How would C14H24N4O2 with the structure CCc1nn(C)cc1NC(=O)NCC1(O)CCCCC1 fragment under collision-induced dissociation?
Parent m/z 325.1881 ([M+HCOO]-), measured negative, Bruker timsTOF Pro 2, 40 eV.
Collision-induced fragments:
mass/charge	I(rel)	Annotation
81.036	6	C5H5O-
109.064	45	C7H9O-
124.087	100	C6H10N3-
128.107	23	C7H14NO-
134.071	5	C7H8N3-
149.081	6
150.066	2	C7H8N3O-
154.088	77	C8H12NO2-
183.013	5
280.190	7	C14H24N4O2-
CCS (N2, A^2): 183.7
